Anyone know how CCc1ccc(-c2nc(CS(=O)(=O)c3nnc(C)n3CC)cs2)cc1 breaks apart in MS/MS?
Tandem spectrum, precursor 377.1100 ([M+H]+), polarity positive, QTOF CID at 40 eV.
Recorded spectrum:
Dominant (>30%) at m/z 202.069 [C12H12NS+].
Intermediate (5-30%) at m/z 313.149 285.117 149.095 132.081 70.996.
Minor (<5%) at m/z 280.169 216.084.
CCS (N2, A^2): 187.4
